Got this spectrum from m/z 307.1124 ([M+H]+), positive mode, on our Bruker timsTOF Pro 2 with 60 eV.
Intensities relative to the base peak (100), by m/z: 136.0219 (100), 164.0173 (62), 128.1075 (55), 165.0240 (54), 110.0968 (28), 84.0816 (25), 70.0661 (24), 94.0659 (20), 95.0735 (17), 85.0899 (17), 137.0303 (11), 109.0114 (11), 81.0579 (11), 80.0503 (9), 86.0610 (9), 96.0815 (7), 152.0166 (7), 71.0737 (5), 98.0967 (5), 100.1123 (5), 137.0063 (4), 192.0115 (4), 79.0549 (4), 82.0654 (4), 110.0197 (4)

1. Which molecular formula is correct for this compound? C15H18N2O3S
2. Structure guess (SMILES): O1C(C)CN(C(=O)Cn2ccc(=O)c3sccc32)CC1C
